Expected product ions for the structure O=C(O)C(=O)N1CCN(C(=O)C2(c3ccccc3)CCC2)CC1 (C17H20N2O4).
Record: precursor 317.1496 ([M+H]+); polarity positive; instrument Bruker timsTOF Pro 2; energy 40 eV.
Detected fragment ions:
mz 131.0859, intensity 1.00, ann C10H11+; mz 129.0723, intensity 0.18;
mz 117.0695, intensity 0.06, ann C9H9+; mz 115.0539, intensity 0.13, ann C9H7+;
mz 103.0542, intensity 0.49, ann C8H7+; mz 91.0538, intensity 0.47, ann C7H7+;
mz 87.0926, intensity 0.16, ann C4H11N2+
